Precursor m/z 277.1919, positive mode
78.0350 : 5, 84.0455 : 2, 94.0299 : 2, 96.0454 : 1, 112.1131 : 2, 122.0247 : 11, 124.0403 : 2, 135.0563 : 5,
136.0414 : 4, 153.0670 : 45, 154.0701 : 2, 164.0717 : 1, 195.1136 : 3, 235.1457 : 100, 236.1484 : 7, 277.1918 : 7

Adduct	[M+H]+
Candidate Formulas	C13H25FN2O3 (-1.1 ppm), C14H29O3P (-2.9 ppm), C16H24N2O2 (+3.1 ppm), C15H29ClO2 (-3.6 ppm), C13H28N2O2S (-9.1 ppm); 8 CHNOPSFCl formulas within 10 ppm
Formula	C16H24N2O2
Neutral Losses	C3H6 (propene) to 235.1457
Smiles	CC(C)Oc1ccc(C(=O)N(C)C(C)C2(C)CC2)cn1
Instrument	Bruker timsTOF Pro 2
Collision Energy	stepped 20/40/60 eV
Ccs	173.4
